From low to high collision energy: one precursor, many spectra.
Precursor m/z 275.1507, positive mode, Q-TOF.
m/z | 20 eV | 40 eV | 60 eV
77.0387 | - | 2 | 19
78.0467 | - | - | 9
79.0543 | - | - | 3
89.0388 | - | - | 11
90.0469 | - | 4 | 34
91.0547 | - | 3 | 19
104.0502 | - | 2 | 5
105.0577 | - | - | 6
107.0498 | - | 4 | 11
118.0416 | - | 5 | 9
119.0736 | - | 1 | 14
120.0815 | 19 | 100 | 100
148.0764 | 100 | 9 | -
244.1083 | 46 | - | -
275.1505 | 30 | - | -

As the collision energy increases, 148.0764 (C9H10NO+) gives way to 120.0815 (C8H10N+) as the dominant ion.
adduct	[M+H]+
fragments	244.1083 C13H14N3O2+, 148.0764 C9H10NO+, 120.0815 C8H10N+, 119.0736 C8H9N+, 107.0498 C7H7O+, 91.0547 C7H7+, 90.0469 C7H6+, 89.0388 C7H5+
formula	C14H18N4O2
smiles	CCCc1nnc(NCc2ccc(C(=O)NC)cc2)o1
name	N-methyl-4-{[(5-propyl-1,3,4-oxadiazol-2-yl)amino]methyl}benzamide
